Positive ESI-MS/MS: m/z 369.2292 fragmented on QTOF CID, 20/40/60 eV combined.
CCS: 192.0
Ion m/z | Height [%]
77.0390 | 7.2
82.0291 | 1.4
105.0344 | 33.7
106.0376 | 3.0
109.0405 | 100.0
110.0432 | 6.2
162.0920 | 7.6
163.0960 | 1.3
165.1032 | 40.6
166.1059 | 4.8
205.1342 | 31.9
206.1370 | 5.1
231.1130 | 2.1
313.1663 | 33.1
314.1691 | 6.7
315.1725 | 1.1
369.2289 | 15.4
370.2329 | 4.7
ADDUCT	[M+H]+
FORMULA	C21H28N4O2
SMILES	Cc1nn(C(C)(C)C)cc1C(=O)N1CCCN(C(=O)c2ccccc2)CC1
